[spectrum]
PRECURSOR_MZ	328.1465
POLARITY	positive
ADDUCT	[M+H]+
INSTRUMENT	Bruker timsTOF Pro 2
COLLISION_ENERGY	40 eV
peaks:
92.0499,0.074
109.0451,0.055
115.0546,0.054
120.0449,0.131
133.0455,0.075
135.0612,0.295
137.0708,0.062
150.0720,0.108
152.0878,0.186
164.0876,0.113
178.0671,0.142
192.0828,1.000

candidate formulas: C12H26ClN3O3S (+2.7 ppm), C18H18FN3O2 (+2.8 ppm), C10H17N9O4 (-3.4 ppm), C11H15F2N9O (+7.5 ppm), C12H23ClFN3O4 (+9.5 ppm); 42 CHNOPSFCl formulas within 10 ppm
formula: C18H18FN3O2
fragments: 192.0828 C11H11FNO+; 152.0878 C9H11FN+; 135.0612 C9H8F+
rdbe: 11
groups: amide; lactam; benzene ring; pyridine; aryl fluoride
smiles: CN1C(=O)CC(NC(=O)Cc2cccnc2)C1c1ccc(F)cc1
